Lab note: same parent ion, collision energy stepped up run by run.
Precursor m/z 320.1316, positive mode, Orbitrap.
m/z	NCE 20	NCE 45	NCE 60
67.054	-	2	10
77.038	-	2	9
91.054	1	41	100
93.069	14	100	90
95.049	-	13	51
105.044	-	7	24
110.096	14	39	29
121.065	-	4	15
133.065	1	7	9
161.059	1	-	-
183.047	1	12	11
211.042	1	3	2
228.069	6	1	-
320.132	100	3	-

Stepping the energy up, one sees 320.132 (C17H22NO3S+) lose its lead to 91.054 (C7H7+).
1. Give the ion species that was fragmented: [M+H]+
2. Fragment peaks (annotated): 183.047 C9H11O2S+, 121.065 C8H9O+, 110.096 C7H12N+, 95.049 C6H7O+, 93.069 C7H9+, 91.054 C7H7+
3. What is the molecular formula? C17H21NO3S
4. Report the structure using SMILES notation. CS(=O)(=O)c1ccc(CCC(=O)N2C3C=CCC2CC3)cc1
